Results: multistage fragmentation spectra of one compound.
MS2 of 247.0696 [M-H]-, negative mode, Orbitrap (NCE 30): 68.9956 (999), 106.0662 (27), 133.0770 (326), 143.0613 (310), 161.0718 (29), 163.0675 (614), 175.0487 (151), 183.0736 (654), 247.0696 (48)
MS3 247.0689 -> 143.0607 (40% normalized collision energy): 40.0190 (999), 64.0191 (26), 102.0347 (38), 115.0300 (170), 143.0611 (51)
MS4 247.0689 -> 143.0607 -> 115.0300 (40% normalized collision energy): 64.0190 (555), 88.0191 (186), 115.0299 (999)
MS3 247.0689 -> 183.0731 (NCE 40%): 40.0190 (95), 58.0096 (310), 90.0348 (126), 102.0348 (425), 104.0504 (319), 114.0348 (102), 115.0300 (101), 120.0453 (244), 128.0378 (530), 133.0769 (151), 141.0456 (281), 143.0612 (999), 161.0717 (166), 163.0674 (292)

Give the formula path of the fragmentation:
C10H10F3N2O2- -(CH3F3O2)-> C9H7N2- -(C2H4)-> C7H3N2-
C10H10F3N2O2- -(CHFO2)-> C9H9F2N2-
Which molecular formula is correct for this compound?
C10H11F3N2O2
Assigned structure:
CC(C(=O)O)n1nc(C(F)(F)F)c2c1CCC2
